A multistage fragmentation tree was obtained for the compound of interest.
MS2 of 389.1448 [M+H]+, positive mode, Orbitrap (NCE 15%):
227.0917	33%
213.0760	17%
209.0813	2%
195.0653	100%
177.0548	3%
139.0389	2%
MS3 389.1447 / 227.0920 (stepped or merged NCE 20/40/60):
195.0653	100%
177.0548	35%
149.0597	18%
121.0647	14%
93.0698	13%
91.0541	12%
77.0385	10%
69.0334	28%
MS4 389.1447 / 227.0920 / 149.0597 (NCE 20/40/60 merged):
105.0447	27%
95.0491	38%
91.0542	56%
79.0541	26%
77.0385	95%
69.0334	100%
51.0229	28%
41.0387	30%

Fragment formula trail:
C17H25O10+, minus C6H10O5 gives C11H15O5+, minus C2H6O3 gives C9H9O2+
{"formula": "C17H24O10", "class": "Lipids and lipid-like molecules > Prenol lipids > Terpene glycosides", "smiles": "COC(=O)C1=COC(OC2OC(CO)C(O)C(O)C2O)C2C(C)CC(=O)C12", "name": "Verbenalin"}
